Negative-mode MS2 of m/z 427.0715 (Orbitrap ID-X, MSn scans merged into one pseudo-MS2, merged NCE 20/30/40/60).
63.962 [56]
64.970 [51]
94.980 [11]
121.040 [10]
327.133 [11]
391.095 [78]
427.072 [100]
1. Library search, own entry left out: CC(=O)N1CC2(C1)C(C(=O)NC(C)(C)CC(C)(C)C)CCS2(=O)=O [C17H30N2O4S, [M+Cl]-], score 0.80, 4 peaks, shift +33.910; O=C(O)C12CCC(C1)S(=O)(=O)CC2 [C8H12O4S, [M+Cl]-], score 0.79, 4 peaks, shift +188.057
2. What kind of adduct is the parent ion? [M+Cl]-
3. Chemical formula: C16H19F3N2O4S
4. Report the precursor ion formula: C16H19ClF3N2O4S-
5. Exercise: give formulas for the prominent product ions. 391.095 C16H18F3N2O4S-, 64.970 HO2S-, 63.962 O2S-
6. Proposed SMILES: c1nc(OCC(F)(F)F)ccc1CNC(=O)C1CC12CCS(=O)(=O)CC2
